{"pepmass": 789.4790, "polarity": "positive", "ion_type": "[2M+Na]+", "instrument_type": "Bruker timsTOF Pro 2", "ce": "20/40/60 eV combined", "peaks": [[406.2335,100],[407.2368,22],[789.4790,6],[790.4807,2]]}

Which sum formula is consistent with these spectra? C20H29N7O
From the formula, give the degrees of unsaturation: 10
